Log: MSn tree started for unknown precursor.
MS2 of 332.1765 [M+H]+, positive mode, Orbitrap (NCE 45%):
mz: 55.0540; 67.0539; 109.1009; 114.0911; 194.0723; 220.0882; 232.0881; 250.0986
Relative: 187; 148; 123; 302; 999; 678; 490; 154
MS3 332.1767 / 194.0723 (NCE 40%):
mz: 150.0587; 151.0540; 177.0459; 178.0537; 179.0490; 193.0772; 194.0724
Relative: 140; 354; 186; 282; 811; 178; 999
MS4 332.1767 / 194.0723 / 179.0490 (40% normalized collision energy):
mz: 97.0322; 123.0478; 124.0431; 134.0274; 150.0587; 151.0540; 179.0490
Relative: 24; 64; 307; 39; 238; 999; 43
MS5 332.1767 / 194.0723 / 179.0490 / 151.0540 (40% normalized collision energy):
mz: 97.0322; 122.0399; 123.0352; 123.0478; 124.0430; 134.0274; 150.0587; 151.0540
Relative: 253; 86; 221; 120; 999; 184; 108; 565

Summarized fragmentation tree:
C18H23FN3O2+, minus C9H14O gives C9H9FN3O+, minus CH3 gives C8H6FN3O+, minus CO gives C7H6FN3+
1. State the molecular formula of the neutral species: C18H22FN3O2
2. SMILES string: COc1ccc2c(NC3CCOC4(CCCC4)C3)ncnc2c1F
